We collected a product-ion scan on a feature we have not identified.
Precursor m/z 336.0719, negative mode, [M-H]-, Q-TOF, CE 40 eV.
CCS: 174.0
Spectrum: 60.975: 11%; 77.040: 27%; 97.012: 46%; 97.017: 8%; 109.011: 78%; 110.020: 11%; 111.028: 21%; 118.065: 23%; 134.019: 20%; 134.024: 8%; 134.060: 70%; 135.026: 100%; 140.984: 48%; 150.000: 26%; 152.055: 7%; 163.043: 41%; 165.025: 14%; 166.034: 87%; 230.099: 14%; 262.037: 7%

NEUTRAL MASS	337.0806
PRECURSOR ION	C16H18NO3S2-
FRAGMENTS	166.034 C8H8NOS-; 135.026 C8H7S-; 109.011 C6H5S-
FORMULA	C16H19NO3S2
RDBE	8
GROUPS	carboxylic acid, tertiary amine, benzene ring, thiophene
SMILES	C(c1cc(C(=O)O)sc1C)N(C)Cc1ccc(S(C)=O)cc1
